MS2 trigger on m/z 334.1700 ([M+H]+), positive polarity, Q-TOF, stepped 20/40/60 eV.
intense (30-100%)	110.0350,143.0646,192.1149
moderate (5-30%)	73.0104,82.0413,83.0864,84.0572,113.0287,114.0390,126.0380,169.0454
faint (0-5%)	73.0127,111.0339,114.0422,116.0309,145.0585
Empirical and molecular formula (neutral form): C16H23N5OS. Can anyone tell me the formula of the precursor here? C16H24N5OS+. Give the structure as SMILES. Cc1cnc(CCNC(=O)Nc2ccnn2C2CCCCC2)s1.
